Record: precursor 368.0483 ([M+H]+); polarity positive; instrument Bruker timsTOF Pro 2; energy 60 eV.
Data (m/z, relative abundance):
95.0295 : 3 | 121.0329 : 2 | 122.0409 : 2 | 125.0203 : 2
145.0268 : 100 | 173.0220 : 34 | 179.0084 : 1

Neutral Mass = 367.0402
Precursor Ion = C16H10F4N3OS+
Fragments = 173.0220 C8H4F3O+; 95.0295 C6H4F+
Formula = C16H9F4N3OS
Rdbe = 12
Groups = amide; benzene ring; trifluoromethyl; aryl fluoride
Smiles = O=C(Nc1nc(-c2ccc(F)cc2)ns1)c1ccccc1C(F)(F)F
Name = N-[3-(4-fluorophenyl)-1,2,4-thiadiazol-5-yl]-2-(trifluoromethyl)benzamide
